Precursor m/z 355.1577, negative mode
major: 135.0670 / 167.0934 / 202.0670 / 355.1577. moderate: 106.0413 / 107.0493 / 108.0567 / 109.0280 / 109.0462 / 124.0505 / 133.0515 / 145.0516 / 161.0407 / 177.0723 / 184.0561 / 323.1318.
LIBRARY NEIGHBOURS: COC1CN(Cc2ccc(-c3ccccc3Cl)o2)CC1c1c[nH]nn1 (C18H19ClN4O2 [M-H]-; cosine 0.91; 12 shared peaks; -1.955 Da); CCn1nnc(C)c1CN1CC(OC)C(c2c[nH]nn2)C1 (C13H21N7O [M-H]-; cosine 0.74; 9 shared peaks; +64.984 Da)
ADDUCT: [M-H]-
CANDIDATE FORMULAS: C19H21FN4O2 (+0.3 ppm), C12H29N4O4PS (+0.7 ppm), C11H28N6O3S2 (-4.1 ppm); 59 CHNOPSFCl formulas within 10 ppm
FORMULA: C19H21FN4O2
SMILES: COC1CN(Cc2ccc(-c3ccc(F)cc3C)o2)CC1c1c[nH]nn1
INSTRUMENT: Bruker timsTOF Pro 2
COLLISION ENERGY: 40 eV
CCS: 192.8
